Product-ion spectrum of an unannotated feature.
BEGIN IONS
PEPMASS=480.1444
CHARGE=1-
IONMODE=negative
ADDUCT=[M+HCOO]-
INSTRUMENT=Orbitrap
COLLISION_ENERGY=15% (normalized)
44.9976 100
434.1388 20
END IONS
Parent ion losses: CH2O2 (formic acid from the adduct) to 434.1388
Candidate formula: C23H22ClN5O2
Annotation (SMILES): O=C(NCc1ccco1)C1CCCN(c2nccn3nc(-c4ccccc4Cl)cc23)C1
What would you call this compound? 1-[2-(2-CHLOROPHENYL)PYRAZOLO[1,5-A]PYRAZIN-4-YL]-N-[(FURAN-2-YL)METHYL]PIPERIDINE-3-CARBOXAMIDE
